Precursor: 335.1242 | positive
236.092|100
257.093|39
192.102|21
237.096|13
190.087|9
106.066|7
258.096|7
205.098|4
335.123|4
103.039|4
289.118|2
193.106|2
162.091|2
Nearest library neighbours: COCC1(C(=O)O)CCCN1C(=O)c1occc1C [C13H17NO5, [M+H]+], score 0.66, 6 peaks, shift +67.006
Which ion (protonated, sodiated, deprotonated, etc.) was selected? [M+H]+
Give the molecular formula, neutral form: C16H18N2O6
Report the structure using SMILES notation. COC(C)(C(=O)O)C(=O)Nc1ccc(CN2C(=O)CCC2=O)cc1
Instrument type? Bruker timsTOF Pro 2
Which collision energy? 20 eV
CCS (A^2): 185.5
